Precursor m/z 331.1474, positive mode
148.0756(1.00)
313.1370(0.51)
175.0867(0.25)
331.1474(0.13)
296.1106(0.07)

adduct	[M+H]+
formula	C18H22N2O2S
precursor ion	C18H23N2O2S+
fragments	313.1370 C18H21N2OS+, 296.1106 C18H18NOS+, 175.0867 C10H11N2O+, 148.0756 C9H10NO+
neutral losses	H2O (water) to 313.1370
smiles	CN(C)c1cccc(C(=O)NCC2(O)CCCc3sccc32)c1
instrument	Orbitrap ID-X
collision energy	20% (normalized)
